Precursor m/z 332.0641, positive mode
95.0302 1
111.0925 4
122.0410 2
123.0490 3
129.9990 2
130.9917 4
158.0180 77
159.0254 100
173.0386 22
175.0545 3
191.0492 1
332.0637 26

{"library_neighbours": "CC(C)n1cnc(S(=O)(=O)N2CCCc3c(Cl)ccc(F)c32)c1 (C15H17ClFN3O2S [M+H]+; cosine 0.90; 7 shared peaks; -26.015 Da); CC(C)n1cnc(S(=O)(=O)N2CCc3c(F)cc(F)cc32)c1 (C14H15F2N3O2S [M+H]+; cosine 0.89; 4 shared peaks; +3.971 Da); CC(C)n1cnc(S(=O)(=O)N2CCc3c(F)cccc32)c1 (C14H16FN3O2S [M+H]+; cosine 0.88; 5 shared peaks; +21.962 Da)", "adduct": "[M+H]+", "candidate_formulas": "C13H15ClFN3O2S (+3.2 ppm), C11H11F2N5O3S (+5.3 ppm), C8H16Cl2FN7S (+5.8 ppm), C10H13ClF3N3O4 (+6.5 ppm), C12H23Cl2NOS2 (-9.0 ppm); 85 CHNOPSFCl formulas within 10 ppm", "formula": "C13H15ClFN3O2S", "fragments": "173.0386 C6H9N2O2S+; 130.9917 C3H3N2O2S+; 111.0925 C6H11N2+", "groups": "aniline nitrogen, sulfonamide, benzene ring, imidazole, aryl fluoride, aryl chloride", "smiles": "n1(C(C)C)cnc(S(=O)(=O)N(C)c2ccc(F)c(Cl)c2)c1", "instrument": "Bruker timsTOF Pro 2", "collision_energy": "20/40/60 eV combined", "ccs": "172.5"}
